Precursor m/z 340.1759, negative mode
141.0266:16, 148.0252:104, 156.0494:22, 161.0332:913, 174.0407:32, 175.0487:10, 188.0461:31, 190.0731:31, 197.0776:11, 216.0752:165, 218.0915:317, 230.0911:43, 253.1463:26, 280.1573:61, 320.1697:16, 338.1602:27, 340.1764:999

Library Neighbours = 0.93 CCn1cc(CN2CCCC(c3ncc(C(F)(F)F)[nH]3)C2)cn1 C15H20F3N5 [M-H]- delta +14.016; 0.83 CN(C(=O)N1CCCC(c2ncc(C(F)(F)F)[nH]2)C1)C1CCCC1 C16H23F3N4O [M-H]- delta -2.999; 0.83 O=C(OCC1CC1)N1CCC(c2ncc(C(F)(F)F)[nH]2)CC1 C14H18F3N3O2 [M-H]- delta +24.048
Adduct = [M-H]-
Candidate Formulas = C16H22F3N5 (+1.3 ppm), C13H24ClN9 (-3.4 ppm), C13H29ClFN5S (+4.6 ppm); 32 CHNOPSFCl formulas within 10 ppm
Formula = C16H22F3N5
Rdbe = 7
Smiles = CCc1nn(C)cc1CN1CCCC(c2ncc(C(F)(F)F)[nH]2)C1
Instrument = Bruker timsTOF Pro 2
Collision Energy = 40 eV
Ccs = 180.2
